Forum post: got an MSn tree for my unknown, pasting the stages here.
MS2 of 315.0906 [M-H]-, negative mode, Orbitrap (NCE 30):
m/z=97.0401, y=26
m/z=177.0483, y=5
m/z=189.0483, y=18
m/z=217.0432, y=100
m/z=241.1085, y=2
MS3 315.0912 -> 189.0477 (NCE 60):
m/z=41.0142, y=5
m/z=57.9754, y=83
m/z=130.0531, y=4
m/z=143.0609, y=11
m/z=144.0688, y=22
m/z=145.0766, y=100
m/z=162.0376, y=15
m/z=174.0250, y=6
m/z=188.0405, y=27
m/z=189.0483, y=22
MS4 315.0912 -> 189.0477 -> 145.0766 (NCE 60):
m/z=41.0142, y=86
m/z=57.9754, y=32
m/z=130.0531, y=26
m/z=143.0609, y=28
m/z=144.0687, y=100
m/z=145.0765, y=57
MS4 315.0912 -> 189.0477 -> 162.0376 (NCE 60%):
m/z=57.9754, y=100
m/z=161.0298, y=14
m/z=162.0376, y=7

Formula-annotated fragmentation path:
C15H15N4O2S- -(C5H6N2O2)-> C10H9N2S- -(CS)-> C9H9N2-
C15H15N4O2S- -(C5H6N2O2)-> C10H9N2S- -(CHN)-> C9H8NS-
FORMULA	C15H16N4O2S
SMILES	Cc1cc(NC(=O)CSc2nc3cc(C)c(C)cc3[nH]2)no1
